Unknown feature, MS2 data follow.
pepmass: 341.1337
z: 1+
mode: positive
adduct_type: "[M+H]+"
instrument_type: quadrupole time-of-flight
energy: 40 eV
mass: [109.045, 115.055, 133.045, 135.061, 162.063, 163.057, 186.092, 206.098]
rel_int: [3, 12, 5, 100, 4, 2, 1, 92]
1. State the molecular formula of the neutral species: C16H21FN2O3S
2. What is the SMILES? C1CC1(C(=O)NCCN1CCS(=O)(=O)CC1)c1ccccc1F
